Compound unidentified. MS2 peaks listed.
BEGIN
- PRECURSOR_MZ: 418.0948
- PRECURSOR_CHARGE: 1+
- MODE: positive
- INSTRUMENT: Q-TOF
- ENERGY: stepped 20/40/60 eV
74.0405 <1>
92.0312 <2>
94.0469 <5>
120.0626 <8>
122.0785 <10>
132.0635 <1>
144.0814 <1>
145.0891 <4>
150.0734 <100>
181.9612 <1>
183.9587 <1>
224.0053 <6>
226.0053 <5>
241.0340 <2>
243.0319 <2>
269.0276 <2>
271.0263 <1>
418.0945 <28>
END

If [M+H]+ is correct, the neutral compound is 418.0948 - 1.0073 = 417.0875 Da.
Allowing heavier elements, C17H22BrF2N3O2 fits at +2.8 ppm (RDBE 7).
Reading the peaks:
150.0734 C6H10F2NO+, loss of C11H13BrN2O
145.0891 C10H11N+, loss of C7H12BrF2N2O2
122.0785 C5H10F2N+, loss of C12H13BrN2O2
120.0626 C5H8F2N+, loss of C12H15BrN2O2
94.0469 C3H6F2N+, loss of C14H17BrN2O2
Fragment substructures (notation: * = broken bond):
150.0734 *C1COCCN1CC(F)F
145.0891 *c1ccccc1N1CCC(*)C1
94.0469 *CN(*)CC(F)F
Annotation: O=C(NC1CCN(c2ccccc2Br)C1)C1COCCN1CC(F)F, C17H22BrF2N3O2
